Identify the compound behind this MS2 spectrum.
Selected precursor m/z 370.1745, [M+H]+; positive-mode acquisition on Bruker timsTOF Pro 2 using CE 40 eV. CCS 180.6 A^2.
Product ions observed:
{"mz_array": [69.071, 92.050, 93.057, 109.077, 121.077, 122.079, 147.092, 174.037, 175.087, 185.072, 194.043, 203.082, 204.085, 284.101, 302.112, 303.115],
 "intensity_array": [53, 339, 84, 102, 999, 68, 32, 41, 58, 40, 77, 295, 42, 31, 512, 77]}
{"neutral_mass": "369.1664", "precursor_ion": "C18H23F3N3O2+", "fragments": "302.112 C13H15F3N3O2+, 203.082 C11H11N2O2+, 194.043 C7H7F3NO2+, 121.077 C7H9N2+, 69.071 C5H9+", "formula": "C18H22F3N3O2", "rdbe": "8", "groups": "amide; lactam; pyridine; trifluoromethyl", "smiles": "N(CC(F)(F)F)(C(=O)C1CC(=O)N(Cc2ccccn2)C1)C(C)C1CC1"}
